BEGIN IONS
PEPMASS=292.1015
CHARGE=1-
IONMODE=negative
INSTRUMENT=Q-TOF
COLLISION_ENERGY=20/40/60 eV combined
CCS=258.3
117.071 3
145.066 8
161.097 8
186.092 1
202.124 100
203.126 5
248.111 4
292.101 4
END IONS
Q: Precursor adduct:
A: [M-H]-
Q: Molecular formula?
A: C15H19NO3S
Q: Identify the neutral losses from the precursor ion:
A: CO2 (carbon dioxide) to 248.111
Q: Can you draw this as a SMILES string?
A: C(=O)(CCc1cccc(C)c1)NC1(C(=O)O)CCSC1
